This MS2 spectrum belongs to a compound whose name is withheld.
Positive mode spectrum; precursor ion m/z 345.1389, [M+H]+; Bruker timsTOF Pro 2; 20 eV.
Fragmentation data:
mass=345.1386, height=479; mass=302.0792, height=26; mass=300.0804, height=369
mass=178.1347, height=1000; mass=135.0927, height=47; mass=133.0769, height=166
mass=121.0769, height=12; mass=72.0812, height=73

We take [M+H]+, so the intact neutral weighs 345.1389 - 1.0073 = 344.1316 Da.
Elemental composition C17H20N4O2S (+2.7 ppm, RDBE 10), picked from 73 formulas within 10 ppm.
Fragment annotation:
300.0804 C15H14N3O2S+, loss of dimethylamine or ethylamine (C2H7N)
178.1347 C10H16N3+, loss of C7H5NO2S
135.0927 C8H11N2+, loss of C9H10N2O2S
133.0769 C8H9N2+, loss of C9H12N2O2S
72.0812 C4H10N+, loss of C13H11N3O2S
Suggested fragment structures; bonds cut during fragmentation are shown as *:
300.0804 *CCN(Cc1ccccn1)S(=O)(=O)c1cccc(C#N)c1
178.1347 *N(CCN(C)C)Cc1ccccn1
135.0927 *CCN(*)Cc1ccccn1
133.0769 *CCN(*)Cc1ccccn1
Candidate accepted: O=S(=O)(c1cccc(C#N)c1)N(CCN(C)C)Cc1ccccn1, C17H20N4O2S.
